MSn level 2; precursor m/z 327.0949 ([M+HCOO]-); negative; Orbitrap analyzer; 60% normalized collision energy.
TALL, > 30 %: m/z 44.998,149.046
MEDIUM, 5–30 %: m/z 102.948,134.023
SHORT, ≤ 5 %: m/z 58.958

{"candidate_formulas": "C11H14N4O5 (+1.0 ppm), C11H22O4S2 (+2.6 ppm), C8H15FN4O6 (-3.1 ppm), C9H19N2O6P (-4.9 ppm); 15 CHNOPSFCl formulas within 5 ppm", "formula": "C11H14N4O5", "fragments": "149.046 C6H5N4O-, 134.023 C5H2N4O-", "smiles": "OC1C(O)C(CO)OC1n1cnc2c(=O)n(C)cnc21", "name": "1-Methylinosine"}
